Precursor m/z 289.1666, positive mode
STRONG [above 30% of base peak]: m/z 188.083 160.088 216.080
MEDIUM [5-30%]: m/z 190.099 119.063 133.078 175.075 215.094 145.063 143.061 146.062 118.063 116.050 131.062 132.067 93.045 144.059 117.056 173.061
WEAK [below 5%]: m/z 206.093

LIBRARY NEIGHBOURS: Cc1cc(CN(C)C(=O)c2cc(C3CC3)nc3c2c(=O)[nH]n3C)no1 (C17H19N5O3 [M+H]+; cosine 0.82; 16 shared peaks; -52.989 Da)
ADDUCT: [M+H]+
NEUTRAL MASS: 288.1586
FORMULA: C15H20N4O2
FRAGMENTS: 190.099 C10H12N3O+, 188.083 C10H10N3O+, 160.088 C9H10N3+
SMILES: CCN(CC)C(=O)c1cc(C2CC2)nc2c1c(=O)[nH]n2C
INSTRUMENT: Bruker timsTOF Pro 2
COLLISION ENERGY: 40 eV
CCS: 168.7
